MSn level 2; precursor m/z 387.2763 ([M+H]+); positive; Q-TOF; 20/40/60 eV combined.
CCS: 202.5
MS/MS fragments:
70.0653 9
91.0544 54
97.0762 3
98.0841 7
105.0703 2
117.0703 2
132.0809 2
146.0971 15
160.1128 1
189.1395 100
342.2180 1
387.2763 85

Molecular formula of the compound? C22H34N4O2. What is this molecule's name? 2-{1-[2-(4-benzylpiperazin-1-yl)acetyl]piperidin-2-yl}-N-ethylacetamide. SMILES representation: CCNC(=O)CC1CCCCN1C(=O)CN1CCN(Cc2ccccc2)CC1.
